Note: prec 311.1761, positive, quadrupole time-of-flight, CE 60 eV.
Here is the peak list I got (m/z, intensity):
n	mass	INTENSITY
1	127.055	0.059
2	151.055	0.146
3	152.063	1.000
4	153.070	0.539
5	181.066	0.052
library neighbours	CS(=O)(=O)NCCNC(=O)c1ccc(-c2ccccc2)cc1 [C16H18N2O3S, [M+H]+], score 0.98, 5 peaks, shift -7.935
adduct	[M+H]+
neutral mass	310.1681
formula	C19H22N2O2
rdbe	10
smiles	O=C(c1ccccc1-c1ccccc1)N1CC(O)C(N(C)C)C1
